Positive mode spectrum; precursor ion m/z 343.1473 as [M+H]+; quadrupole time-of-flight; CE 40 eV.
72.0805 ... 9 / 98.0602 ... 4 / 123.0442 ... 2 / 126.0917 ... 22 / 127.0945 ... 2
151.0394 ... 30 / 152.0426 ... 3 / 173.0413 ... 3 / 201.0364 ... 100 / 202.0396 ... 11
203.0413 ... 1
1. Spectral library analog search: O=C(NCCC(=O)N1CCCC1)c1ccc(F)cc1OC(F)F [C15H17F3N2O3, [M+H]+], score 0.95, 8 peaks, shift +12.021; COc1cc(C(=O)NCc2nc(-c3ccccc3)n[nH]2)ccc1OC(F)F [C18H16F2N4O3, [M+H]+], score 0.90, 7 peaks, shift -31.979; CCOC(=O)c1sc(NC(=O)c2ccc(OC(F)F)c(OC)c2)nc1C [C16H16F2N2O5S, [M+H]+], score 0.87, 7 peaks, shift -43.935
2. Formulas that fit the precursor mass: C14H23ClN6S (+2.0 ppm), C16H20F2N2O4 (+2.7 ppm), C16H23ClF4O (+7.8 ppm), C15H23F4O2P (+8.3 ppm), C11H19ClN10O (-9.2 ppm); 66 CHNOPSFCl formulas within 10 ppm
3. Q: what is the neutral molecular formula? C16H20F2N2O4
4. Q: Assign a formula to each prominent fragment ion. 201.0364 C9H7F2O3+; 151.0394 C8H7O3+; 126.0917 C7H12NO+
5. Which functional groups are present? amide, methoxy, benzene ring, pyrrolidine
6. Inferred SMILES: COc1cc(C(=O)NCCC(=O)N2CCCC2)ccc1OC(F)F
